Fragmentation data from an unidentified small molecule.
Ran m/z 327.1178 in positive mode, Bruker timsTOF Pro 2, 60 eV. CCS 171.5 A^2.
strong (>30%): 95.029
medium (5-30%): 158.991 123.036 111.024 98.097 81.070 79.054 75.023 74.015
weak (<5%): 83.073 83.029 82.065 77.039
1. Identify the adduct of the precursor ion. [M+H-CH3OH]+
2. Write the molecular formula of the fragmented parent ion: C15H20FN2O3S+
3. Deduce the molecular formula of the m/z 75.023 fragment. C6H3+
4. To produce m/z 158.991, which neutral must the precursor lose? C9H16N2O
5. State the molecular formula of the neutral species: C16H23FN2O4S
6. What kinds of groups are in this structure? amide, methoxy, sulfonamide, benzene ring, aryl fluoride
7. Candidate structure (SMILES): COC(C1CC1)C(C)NC(=O)C(C)NS(=O)(=O)c1ccccc1F
